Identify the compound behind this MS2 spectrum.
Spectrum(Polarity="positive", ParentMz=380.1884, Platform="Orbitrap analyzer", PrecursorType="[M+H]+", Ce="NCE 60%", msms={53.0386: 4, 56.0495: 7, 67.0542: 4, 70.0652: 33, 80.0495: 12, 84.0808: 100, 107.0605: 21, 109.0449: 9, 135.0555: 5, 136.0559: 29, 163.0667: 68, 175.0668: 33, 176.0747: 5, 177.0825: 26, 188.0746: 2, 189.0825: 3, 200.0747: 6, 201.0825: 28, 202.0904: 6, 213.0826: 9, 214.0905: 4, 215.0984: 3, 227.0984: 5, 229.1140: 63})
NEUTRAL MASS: 379.1808
FORMULA: C21H22FN5O
RDBE: 13
GROUPS: amide; benzene ring; piperidine; imidazole; pyrimidine; aryl fluoride
SMILES: c1ccc(F)cc1-c1cnc(C2CCCCN2C(=O)CCc2cncnc2)[nH]1
